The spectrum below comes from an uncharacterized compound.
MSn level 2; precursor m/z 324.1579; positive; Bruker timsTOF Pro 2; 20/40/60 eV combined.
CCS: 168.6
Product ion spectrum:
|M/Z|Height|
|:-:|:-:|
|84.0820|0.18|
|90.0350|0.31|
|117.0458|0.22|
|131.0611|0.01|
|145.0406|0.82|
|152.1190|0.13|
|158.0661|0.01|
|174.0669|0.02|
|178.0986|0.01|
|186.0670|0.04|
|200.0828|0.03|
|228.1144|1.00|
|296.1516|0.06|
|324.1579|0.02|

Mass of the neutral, [M+H]+ basis: 324.1579 - 1.0073 = 323.1506 Da
Within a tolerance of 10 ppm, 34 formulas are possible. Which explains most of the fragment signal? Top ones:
C13H18FN7O2 +0.1 ppm, 100%
C14H22N5O2P -1.5 ppm, 100%
C10H19F2N7O3 -3.5 ppm, 100%
C16H17N7O +3.6 ppm, 100%
C13H21N7OS -6.8 ppm, 100%
Parsimony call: C16H17N7O (+3.6 ppm, RDBE 12) beats C13H18FN7O2, which covers the fragments equally but needs more heteroatom kinds.
How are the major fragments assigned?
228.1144 C13H14N3O+, loss of C3H4N4
152.1190 C8H14N3+, loss of C8H4N4O
145.0406 C8H5N2O+, loss of C8H13N5
117.0458 C7H5N2+, loss of C9H13N5O
90.0350 C6H4N+, loss of C10H14N6O
84.0820 C5H10N+, loss of C11H8N6O
Cleaved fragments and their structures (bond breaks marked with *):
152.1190 *N1CCCC1Cn1cccn1
84.0820 *CC1CCCN1*
We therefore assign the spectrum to O=C(c1ccccc1-n1cnnn1)N1CCCC1Cn1cccn1, a compound of formula C16H17N7O.
